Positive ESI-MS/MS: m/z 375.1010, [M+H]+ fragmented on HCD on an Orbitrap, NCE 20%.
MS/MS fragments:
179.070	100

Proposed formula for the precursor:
C18H19N2O5S+
Seeing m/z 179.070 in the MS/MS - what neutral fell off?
C8H8N2O2S
What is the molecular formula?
C18H18N2O5S
Anyone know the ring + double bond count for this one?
11
Q: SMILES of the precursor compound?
COC(=O)c1ccc(OC)c(CN2C=NS(=O)(=O)c3ccc(C)cc32)c1
